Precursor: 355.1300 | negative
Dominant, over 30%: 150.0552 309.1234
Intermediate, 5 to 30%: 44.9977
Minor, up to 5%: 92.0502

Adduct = [M+HCOO]-
Formula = C18H18N2O3
Precursor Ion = C19H19N2O5-
Rdbe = 11
Smiles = O=C(COc1ccccc1)NC1CC(=O)N(c2ccccc2)C1
Instrument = Orbitrap ID-X
Collision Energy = NCE 20
